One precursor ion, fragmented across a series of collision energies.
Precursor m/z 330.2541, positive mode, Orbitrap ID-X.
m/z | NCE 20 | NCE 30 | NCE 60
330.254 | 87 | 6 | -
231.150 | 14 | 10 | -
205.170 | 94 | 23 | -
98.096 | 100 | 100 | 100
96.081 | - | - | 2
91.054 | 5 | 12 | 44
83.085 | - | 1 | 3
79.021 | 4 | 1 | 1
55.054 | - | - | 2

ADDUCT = [M+H]+
FRAGMENTS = 231.150 C14H19N2O+; 205.170 C13H21N2+; 98.096 C6H12N+; 91.054 C7H7+
FORMULA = C20H31N3O
SMILES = O=C(NC1CCCCC1)N(Cc1ccccc1)CC1CCNCC1
